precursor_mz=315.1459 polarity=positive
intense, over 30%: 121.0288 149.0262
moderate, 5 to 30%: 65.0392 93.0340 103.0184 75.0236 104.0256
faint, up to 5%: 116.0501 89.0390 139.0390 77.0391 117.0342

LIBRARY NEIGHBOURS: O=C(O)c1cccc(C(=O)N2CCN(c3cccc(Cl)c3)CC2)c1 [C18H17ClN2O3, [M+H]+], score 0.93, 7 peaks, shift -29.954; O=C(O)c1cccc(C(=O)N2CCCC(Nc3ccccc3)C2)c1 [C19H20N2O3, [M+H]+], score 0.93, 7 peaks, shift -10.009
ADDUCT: [M+H]+
FORMULA: C16H18N4O3
FRAGMENTS: 121.0288 C7H5O2+, 103.0184 C7H3O+, 93.0340 C6H5O+, 75.0236 C6H3+, 65.0392 C5H5+
RDBE: 10
GROUPS: carboxylic acid; amide; benzene ring; piperidine
SMILES: c1(C(=O)O)ccc(C(=O)N2CCCC(Cn3ccnn3)C2)cc1
INSTRUMENT: Bruker timsTOF Pro 2
COLLISION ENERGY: 60 eV
CCS: 177.2
